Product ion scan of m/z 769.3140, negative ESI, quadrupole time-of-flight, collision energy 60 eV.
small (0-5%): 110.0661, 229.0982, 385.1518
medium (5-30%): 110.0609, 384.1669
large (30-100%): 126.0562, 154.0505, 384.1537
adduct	[2M-H]-
formula	C18H22F3N3O3
fragments	384.1537 C18H21F3N3O3-, 154.0505 C7H8NO3-, 126.0562 C6H8NO2-
smiles	O=C(O)C1CCCN1CC(=O)N1CCN(c2cccc(C(F)(F)F)c2)CC1
